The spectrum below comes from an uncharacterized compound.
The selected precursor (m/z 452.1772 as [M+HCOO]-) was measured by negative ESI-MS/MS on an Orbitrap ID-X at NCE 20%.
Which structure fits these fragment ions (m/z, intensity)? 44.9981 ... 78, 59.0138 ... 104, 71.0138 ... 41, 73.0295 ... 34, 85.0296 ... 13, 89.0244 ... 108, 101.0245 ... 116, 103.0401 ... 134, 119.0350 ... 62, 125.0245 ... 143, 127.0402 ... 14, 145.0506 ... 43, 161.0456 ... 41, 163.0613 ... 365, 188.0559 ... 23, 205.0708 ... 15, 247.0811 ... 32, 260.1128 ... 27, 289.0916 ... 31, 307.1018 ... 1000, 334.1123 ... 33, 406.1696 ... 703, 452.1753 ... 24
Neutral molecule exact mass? 407.1791
Parent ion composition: C18H30NO12-
Assigned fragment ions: 163.0613 C6H11O5-; 125.0245 C6H5O3-; 103.0401 C4H7O3-
The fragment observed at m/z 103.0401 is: C4H7O3-
If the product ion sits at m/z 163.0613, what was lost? C12H19NO7
Fingerprint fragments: 59.0138 = acetate or sugar cross-ring ion
Elemental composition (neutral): C17H29NO10
Compute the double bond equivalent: 4
What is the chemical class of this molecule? Organooxygen compounds / Carbohydrates and carbohydrate conjugates
Predicted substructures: alcohol; nitrile; glycoside
Identify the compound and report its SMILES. CC(C)C(C#N)OC1OC(COC2OC(C)C(O)C(O)C2O)C(O)C(O)C1O
